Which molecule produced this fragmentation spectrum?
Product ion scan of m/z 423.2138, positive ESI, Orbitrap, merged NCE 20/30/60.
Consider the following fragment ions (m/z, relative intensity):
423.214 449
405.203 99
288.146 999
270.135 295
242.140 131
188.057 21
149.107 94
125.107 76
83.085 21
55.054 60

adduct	[M+H]+
neutral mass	422.2066
precursor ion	C22H27N6O3+
fragments	405.203 C22H25N6O2+; 270.135 C14H16N5O+; 242.140 C13H16N5+
formula	C22H26N6O3
rdbe	13
smiles	COc1ccc(NC(=O)c2cn(-c3cc(N4CCCC(C)C4)ncn3)cn2)c(OC)c1
name	N-(2,4-DIMETHOXYPHENYL)-1-[6-(3-METHYLPIPERIDIN-1-YL)PYRIMIDIN-4-YL]-1H-IMIDAZOLE-4-CARBOXAMIDE
